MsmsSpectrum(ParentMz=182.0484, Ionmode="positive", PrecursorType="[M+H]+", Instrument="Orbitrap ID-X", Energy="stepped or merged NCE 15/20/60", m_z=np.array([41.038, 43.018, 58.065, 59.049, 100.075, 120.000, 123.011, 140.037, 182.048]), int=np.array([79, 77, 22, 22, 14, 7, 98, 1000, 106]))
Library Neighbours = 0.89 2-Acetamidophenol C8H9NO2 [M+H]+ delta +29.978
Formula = C5H11NO4S
Smiles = CC(=O)NCCCS(=O)(=O)O
Name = Acamprosate
